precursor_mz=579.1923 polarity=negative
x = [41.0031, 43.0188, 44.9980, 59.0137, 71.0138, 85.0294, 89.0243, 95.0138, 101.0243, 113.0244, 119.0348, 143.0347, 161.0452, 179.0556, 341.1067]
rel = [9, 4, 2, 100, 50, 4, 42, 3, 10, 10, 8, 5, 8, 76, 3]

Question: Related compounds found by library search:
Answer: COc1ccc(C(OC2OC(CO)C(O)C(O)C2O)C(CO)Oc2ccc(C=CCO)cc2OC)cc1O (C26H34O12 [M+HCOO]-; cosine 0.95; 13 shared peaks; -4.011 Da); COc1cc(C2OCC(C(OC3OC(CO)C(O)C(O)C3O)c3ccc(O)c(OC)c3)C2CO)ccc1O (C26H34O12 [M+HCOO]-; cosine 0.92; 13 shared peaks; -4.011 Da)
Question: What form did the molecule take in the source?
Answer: [M+HCOO]-
Question: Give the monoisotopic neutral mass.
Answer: 534.1949
Question: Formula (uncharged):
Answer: C23H34O14
Question: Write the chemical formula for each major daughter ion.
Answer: 179.0556 C6H11O6-, 71.0138 C3H3O2-, 59.0137 C2H3O2-
Question: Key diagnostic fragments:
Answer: 113.0244 = hexuronic-acid or hexose ring fragment; 59.0137 = acetate or sugar cross-ring ion
Question: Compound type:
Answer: Organooxygen compounds / Carbohydrates and carbohydrate conjugates
Question: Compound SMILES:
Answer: COc1cc(C=CCOC2OC(CO)C(O)C(O)C2O)cc(OC)c1OC1OC(CO)C(O)C(O)C1O
Question: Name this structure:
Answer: Isosyringinoside
Question: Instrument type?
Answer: Orbitrap ID-X, MSn scans merged into one pseudo-MS2
Question: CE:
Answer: NCE 15/20/40/60 merged
